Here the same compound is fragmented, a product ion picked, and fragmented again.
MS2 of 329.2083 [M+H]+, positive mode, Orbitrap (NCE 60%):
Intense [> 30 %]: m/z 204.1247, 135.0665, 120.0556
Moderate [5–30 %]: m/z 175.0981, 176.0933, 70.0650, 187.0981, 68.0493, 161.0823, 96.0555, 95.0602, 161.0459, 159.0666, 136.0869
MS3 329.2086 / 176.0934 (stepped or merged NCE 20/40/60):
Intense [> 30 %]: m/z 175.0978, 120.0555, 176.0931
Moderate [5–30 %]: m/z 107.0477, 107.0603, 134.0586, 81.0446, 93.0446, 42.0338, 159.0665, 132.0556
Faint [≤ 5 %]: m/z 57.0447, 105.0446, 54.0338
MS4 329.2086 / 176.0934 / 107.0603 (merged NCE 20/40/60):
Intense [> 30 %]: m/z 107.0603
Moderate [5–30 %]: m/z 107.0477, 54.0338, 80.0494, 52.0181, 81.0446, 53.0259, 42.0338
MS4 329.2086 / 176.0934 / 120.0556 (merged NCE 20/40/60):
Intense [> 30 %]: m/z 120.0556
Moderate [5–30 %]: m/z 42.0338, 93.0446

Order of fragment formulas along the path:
C17H25N6O+, minus C9H15NO gives C8H10N5+, minus C2H3N3 gives C6H7N2+
C17H25N6O+, minus C9H15NO gives C8H10N5+, minus C2H4N2 gives C6H6N3+
FORMULA: C17H24N6O
SMILES: CC1CCCC1NC(=O)N1CCC(Nc2ccc3nccn3n2)C1
